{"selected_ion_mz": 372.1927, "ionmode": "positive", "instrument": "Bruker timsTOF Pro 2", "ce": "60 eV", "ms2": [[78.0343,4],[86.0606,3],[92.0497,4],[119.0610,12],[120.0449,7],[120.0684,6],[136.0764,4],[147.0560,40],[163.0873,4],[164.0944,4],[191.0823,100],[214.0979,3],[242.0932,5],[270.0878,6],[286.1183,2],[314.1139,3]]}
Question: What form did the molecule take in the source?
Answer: [M+H]+
Question: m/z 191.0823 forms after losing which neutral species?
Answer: C10H15NO2
Question: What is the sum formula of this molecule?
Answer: C20H25N3O4
Question: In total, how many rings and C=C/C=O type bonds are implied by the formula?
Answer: 10
Question: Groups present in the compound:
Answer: amide; aniline nitrogen; benzene ring; pyridine; morpholine
Question: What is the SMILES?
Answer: CCOc1ccc(OCC)c(NC(=O)c2ccc(N3CCOCC3)nc2)c1
